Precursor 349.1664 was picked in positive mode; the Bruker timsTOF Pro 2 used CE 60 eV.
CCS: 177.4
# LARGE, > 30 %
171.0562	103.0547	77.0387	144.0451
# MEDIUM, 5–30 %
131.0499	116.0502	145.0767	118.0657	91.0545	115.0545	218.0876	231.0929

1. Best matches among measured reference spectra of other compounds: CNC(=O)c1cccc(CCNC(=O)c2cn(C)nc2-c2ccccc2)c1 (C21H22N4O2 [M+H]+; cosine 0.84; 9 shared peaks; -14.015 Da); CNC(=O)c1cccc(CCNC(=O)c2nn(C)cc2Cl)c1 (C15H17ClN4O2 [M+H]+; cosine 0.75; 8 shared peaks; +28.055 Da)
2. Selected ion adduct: [M+H]+
3. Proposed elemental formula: C20H20N4O2
4. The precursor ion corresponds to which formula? C20H21N4O2+
5. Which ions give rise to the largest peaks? 171.0562 C10H7N2O+; 103.0547 C8H7+; 77.0387 C6H5+
6. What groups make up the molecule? amide, benzene ring, pyrazole
7. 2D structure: CNC(=O)c1cccc(CCNC(=O)c2c[nH]nc2-c2ccccc2)c1
8. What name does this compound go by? N-{2-[3-(methylcarbamoyl)phenyl]ethyl}-3-phenyl-1H-pyrazole-4-carboxamide
